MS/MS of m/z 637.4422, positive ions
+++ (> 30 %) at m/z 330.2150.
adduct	[2M+Na]+
neutral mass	307.2260
formula	C17H29N3O2
precursor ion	C34H58N6NaO4+
instrument	Bruker timsTOF Pro 2
collision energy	20/40/60 eV combined
ccs	250.3
